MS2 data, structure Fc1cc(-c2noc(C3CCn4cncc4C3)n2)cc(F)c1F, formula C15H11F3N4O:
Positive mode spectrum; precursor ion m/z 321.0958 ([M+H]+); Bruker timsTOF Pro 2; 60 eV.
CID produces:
77.039 12
81.045 21
93.045 4
94.053 4
94.066 16
104.050 8
106.053 4
107.061 7
121.077 100
131.011 4
171.017 8
CCS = 174.6
